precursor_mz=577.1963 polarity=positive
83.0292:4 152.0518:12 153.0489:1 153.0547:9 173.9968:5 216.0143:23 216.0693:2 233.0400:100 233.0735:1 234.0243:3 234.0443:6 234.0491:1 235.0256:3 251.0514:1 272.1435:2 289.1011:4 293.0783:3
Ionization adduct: [2M+H]+. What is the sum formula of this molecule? C12H17FN2O3S. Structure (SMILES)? CC(=O)Nc1ccc(F)c(S(=O)(=O)NC(C)(C)C)c1. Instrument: Bruker timsTOF Pro 2. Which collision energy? stepped 20/40/60 eV. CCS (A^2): 218.8.
